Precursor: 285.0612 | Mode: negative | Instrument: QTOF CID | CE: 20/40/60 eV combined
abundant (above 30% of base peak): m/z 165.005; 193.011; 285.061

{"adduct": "[M-H]-", "candidate_formulas": "C14H11FN4S (-1.3 ppm), C15H17Cl2F (-2.3 ppm), C8H11ClN8O2 (-3.1 ppm), C11H17F3OS2 (+4.1 ppm), C13H10N4O4 (-6.0 ppm); 40 CHNOPSFCl formulas within 10 ppm", "formula": "C14H11FN4S", "smiles": "c1cccc(-c2nnc(SCc3cccnc3)[nH]2)c1F"}
